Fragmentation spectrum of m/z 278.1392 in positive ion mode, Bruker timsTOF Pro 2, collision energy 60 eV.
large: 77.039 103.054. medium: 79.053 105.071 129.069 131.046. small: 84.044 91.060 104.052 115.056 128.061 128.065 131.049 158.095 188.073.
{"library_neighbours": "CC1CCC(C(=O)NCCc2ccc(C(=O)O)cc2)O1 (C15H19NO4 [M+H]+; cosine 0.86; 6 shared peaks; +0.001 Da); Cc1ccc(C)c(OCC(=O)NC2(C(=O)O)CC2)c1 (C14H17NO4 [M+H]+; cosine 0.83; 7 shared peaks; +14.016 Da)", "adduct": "[M+H]+", "neutral_mass": "277.1314", "candidate_formulas": "C8H19N7O2S (-0.6 ppm), C15H19NO4 (+1.9 ppm), C8H16F5N5 (-2.4 ppm), C10H20ClN5O2 (+4.9 ppm), C10H19F4NO3 (+6.6 ppm); 15 CHNOPSFCl formulas within 10 ppm", "formula": "C15H19NO4", "fragments": "188.073 C11H10NO2+; 105.071 C8H9+; 103.054 C8H7+; 77.039 C6H5+", "diagnostic_ions": "77.039 = phenyl", "rdbe": "7", "groups": "carboxylic acid; amide; benzene ring", "smiles": "CCOC1CC1C(=O)NCCc1ccc(C(=O)O)cc1", "name": "4-{2-[(2-ethoxycyclopropyl)formamido]ethyl}benzoic acid"}
